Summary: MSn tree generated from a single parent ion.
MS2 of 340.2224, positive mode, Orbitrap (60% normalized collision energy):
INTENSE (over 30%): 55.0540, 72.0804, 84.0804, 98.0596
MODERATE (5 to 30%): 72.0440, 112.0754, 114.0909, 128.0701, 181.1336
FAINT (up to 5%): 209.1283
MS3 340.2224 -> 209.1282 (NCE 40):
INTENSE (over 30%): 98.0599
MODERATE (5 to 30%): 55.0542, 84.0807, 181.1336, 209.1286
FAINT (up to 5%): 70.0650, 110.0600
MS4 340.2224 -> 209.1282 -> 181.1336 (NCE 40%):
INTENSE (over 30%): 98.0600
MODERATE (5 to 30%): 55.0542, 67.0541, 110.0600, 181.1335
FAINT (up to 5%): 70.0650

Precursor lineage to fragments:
C17H30N3O4+ -(C6H13NO2)-> C11H17N2O2+ -(CO)-> C10H17N2O+
Adduct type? [M+H]+
Deduce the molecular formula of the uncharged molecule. C17H29N3O4
Propose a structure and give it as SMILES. CC(C)N(CCC(=O)O)C(=O)C1CCCN(C(=O)N2CCCC2)C1
